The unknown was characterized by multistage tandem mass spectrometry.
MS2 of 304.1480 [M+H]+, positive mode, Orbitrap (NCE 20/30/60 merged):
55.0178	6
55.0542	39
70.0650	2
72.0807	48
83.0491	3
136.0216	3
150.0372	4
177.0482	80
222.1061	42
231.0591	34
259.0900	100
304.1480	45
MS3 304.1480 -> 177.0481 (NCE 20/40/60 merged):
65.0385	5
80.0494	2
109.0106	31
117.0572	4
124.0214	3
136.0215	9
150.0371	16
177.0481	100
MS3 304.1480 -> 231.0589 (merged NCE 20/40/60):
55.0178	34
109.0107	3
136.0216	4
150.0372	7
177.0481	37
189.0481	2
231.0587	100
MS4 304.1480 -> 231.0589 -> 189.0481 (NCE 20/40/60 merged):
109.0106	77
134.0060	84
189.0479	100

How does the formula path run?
C16H22N3OS+ -(C7H13NO)-> C9H9N2S+
C16H22N3OS+ -(C4H11N)-> C12H11N2OS+ -(C2H2O)-> C10H9N2S+
1. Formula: C16H21N3OS
2. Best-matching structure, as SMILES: CN(C)CCN(C(=O)C1CCC1)c1nc2ccccc2s1
